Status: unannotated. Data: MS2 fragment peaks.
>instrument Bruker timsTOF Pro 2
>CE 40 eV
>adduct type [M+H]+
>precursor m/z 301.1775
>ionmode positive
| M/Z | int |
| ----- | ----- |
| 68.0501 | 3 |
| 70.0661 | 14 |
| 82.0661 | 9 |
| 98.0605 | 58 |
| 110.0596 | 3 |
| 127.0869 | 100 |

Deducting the [M+H]+ adduct from the precursor gives 301.1775 - 1.0073 = 300.1702 Da.
Got 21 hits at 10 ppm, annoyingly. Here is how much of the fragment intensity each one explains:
C15H20N6O +1.2 ppm, 100%
C12H21FN6O2 -2.6 ppm, 100%
C13H25N4O2P -4.3 ppm, 100%
C14H24N2O5 +5.7 ppm, 100%
Fragment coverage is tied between C15H20N6O and C14H24N2O5; the assignment is C15H20N6O (+1.2 ppm, RDBE 9).
Product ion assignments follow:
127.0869 C6H11N2O+, loss of C9H10N4
98.0605 C5H8NO+, loss of C10H13N5
82.0661 C5H8N+, loss of C10H13N5O
70.0661 C4H8N+, loss of C11H13N5O; pyrrolinium (proline/pyrrolidine immonium)
Spectrum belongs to 1-{[1-(2,6-dimethylphenyl)-1H-1,2,3,4-tetrazol-5-yl]methyl}pyrrolidine-3-carboxamide (C15H20N6O); structure given as Cc1cccc(C)c1-n1nnnc1CN1CCC(C(N)=O)C1.
